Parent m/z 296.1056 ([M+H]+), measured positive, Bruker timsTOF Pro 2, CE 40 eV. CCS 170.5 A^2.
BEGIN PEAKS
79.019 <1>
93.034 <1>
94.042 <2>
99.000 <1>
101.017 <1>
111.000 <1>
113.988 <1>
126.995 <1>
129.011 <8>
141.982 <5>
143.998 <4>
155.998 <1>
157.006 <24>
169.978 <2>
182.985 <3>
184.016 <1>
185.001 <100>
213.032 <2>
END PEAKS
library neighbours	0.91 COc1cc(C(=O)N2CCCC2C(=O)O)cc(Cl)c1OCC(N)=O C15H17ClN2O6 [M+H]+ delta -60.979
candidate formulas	C12H19ClFNO4 (-1.2 ppm), C15H18ClNO3 (+2.7 ppm), C16H13N3O3 (+8.9 ppm), C14H15F2N3S (+9.7 ppm); 36 CHNOPSFCl formulas within 10 ppm
formula	C15H18ClNO3
smiles	CC#CCCNC(=O)c1cc(Cl)c(OCC)c(OC)c1
name	3-chloro-4-ethoxy-5-methoxy-N-(pent-3-yn-1-yl)benzamide
